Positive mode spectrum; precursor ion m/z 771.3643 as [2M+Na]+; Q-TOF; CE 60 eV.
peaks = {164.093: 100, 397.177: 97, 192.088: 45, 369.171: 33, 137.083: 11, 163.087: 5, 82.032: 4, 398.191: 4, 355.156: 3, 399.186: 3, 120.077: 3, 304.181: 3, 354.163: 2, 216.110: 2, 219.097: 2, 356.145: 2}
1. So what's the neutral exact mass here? 374.1867
2. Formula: C18H23FN6O2
3. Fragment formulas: 192.088 C8H10N5O+; 164.093 C7H10N5+; 163.087 C9H11N2O+
4. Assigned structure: Cc1nnnn1C(Cc1ccc(F)cc1)C(=O)N1CCC(CC(N)=O)CC1
5. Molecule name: 2-{1-[3-(4-fluorophenyl)-2-(5-methyl-1H-1,2,3,4-tetrazol-1-yl)propanoyl]piperidin-4-yl}acetamide
